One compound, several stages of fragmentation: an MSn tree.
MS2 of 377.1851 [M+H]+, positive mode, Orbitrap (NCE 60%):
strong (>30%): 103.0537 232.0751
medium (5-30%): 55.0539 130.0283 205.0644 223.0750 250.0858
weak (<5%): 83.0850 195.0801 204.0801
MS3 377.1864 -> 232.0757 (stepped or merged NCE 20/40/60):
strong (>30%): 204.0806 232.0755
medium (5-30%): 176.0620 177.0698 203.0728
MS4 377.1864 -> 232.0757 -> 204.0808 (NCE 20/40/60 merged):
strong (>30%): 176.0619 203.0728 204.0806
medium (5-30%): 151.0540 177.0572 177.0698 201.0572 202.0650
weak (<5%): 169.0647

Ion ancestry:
C23H25N2O3+ -(C7H15NO2)-> C16H10NO+ -(CO)-> C15H10N+
formula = C23H24N2O3
smiles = O=C(NC1CCCCC1)C(Cc1ccccc1)N1C(=O)c2ccccc2C1=O
name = N-cyclohexyl-2-(1,3-dioxo-1,3-dihydro-2H-isoindol-2-yl)-3-phenylpropanamide
